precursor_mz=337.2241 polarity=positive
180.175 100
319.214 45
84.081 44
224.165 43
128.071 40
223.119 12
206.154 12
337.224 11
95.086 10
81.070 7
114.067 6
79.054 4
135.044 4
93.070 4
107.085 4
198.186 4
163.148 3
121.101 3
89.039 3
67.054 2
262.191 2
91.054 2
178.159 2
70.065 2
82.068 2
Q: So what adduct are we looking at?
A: [M+H]+
Q: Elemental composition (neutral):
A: C17H28N4O3
Q: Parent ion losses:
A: H2O (water) to 319.214
Q: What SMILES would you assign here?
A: Cc1nonc1CNC(=O)N1CCCCC1C1CC(C)CCC1O
Q: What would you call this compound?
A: 2-(2-hydroxy-5-methylcyclohexyl)-N-[(4-methyl-1,2,5-oxadiazol-3-yl)methyl]piperidine-1-carboxamide
Q: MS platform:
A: Bruker timsTOF Pro 2
Q: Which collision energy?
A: 20/40/60 eV combined
Q: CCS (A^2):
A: 182.5
